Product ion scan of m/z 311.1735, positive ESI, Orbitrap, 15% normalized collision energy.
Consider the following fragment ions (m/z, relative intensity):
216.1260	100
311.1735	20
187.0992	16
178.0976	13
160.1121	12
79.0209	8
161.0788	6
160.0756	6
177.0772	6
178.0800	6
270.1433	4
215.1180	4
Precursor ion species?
[M]+
Give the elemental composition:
C17H21N5O
Suggested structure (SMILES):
CN(C)c1ccc(C2(C(=O)N3CC(n4cncn4)C3)CC2)cc1
Title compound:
N,N-dimethyl-4-{1-[3-(1H-1,2,4-triazol-1-yl)azetidine-1-carbonyl]cyclopropyl}aniline
